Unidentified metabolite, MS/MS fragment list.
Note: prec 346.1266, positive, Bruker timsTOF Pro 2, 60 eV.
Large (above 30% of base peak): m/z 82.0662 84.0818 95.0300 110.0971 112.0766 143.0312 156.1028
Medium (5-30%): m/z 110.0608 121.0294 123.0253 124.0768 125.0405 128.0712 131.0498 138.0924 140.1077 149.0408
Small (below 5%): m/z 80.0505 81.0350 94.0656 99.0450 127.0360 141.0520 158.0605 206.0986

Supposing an [M+H]+ ion, M works out to 346.1266 - 1.0073 = 345.1193 Da.
With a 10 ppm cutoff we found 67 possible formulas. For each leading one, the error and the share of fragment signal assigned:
C16H18F3NO4 +1.5 ppm, 94%
C10H22F2N5O2PS -1.9 ppm, 91%
C10H19F3N5O3P +4.5 ppm, 91%
C19H17F2NO3 +4.8 ppm, 94%
C16H21F2NO3S -4.9 ppm, 94%
Spectrum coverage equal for C16H18F3NO4 and C19H17F2NO3. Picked C16H18F3NO4, +1.5 ppm, RDBE 7.
Fragments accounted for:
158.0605 C10H8NO+, loss of C6H11F3O3
156.1028 C8H14NO2+, loss of C8H5F3O2
140.1077 C8H14NO+, loss of C8H5F3O3
128.0712 C6H10NO2+, loss of C10H9F3O2
112.0766 C6H10NO+, loss of C10H9F3O3
110.0971 C7H12N+, loss of C9H7F3O4
99.0450 C5H7O2+, loss of C11H12F3NO2
84.0818 C5H10N+, loss of C11H9F3O4; tetrahydropyridinium (piperidine type)
82.0662 C5H8N+, loss of C11H11F3O4
Bond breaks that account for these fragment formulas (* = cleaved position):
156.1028 *OC(C)C(=O)N1CCCC(*)C1
140.1077 *C1CCCN(C(=O)C(*)C)C1
128.0712 *N1CCCC(C(=O)O)C1
84.0818 *C1CCCN(*)C1
Compound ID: 1-{2-[2-(trifluoromethyl)phenoxy]propanoyl}piperidine-3-carboxylic acid; molecular formula C16H18F3NO4; SMILES CC(Oc1ccccc1C(F)(F)F)C(=O)N1CCCC(C(=O)O)C1
